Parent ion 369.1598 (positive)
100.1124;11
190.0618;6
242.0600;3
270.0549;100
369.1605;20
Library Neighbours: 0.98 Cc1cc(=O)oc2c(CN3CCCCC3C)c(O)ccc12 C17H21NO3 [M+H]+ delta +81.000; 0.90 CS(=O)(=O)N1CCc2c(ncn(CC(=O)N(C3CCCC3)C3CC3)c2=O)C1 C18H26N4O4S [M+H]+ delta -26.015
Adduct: [M+H]+
Candidate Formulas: C16H22ClFN6O (-0.7 ppm), C16H24N4O4S (+1.9 ppm), C13H22F2N4O6 (+4.8 ppm); 81 CHNOPSFCl formulas within 10 ppm
Formula: C16H24N4O4S
Smiles: C=C(C)CN(CC)C(=O)Cn1cnc2c(c1=O)CCN(S(C)(=O)=O)C2
Instrument: Bruker timsTOF Pro 2
Collision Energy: 20 eV
Ccs: 190.2
